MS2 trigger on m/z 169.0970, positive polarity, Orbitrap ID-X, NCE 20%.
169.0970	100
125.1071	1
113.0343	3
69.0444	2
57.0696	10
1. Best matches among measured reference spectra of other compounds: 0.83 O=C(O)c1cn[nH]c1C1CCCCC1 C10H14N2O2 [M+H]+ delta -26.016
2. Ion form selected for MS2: [M+H]+
3. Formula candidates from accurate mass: C8H12N2O2 (-0.9 ppm)
4. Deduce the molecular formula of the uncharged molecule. C8H12N2O2
5. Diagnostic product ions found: 57.0696 = butyl cation
6. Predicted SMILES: CC(C)(C)c1[nH]ncc1C(=O)O
